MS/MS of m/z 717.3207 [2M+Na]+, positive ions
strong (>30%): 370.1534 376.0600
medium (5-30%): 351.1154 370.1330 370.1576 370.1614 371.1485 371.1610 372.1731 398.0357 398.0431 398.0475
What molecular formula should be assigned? C18H22FN3O3
Instrument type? Bruker timsTOF Pro 2
Which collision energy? 20 eV
CCS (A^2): 273.4
